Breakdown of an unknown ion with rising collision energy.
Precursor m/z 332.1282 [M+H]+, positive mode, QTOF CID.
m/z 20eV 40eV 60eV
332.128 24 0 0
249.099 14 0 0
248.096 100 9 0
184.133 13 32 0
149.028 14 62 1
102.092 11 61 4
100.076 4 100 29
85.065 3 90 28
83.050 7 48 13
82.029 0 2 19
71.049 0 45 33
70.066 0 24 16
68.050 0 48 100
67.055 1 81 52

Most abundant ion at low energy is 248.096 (C10H18NO4S+); at high energy it is 68.050 (C4H6N+).
{"formula": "C13H21N3O5S", "smiles": "COC1CC(c2nc(C)no2)N(S(=O)(=O)CC2CCCO2)C1"}
